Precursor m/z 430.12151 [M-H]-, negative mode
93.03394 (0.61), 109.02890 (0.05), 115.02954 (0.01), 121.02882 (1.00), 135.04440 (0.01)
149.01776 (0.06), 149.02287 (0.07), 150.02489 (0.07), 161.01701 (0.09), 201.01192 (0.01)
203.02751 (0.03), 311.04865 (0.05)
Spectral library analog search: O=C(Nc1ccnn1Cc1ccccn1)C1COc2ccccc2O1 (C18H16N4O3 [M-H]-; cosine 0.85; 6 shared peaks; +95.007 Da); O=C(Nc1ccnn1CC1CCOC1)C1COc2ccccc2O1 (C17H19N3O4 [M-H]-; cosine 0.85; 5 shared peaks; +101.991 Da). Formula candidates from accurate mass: C11H17F4N9O5 (-0.2 ppm), C24H21N3O3S (-3.7 ppm), C17H26F4NO3PS (-4.5 ppm); 110 CHNOPSFCl formulas within 5 ppm. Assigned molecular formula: C24H21N3O3S. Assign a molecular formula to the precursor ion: C24H20N3O3S-. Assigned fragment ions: 161.01701 C8H5N2S-, 121.02882 C7H5O2-, 93.03394 C6H5O-. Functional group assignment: amide, tertiary amine, nitrile, benzene ring, thiophene. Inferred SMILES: N#Cc1c(NC(=O)C2COc3ccccc3O2)sc2c1CCN(Cc1ccccc1)C2. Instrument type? Orbitrap ID-X. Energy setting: NCE 60%.
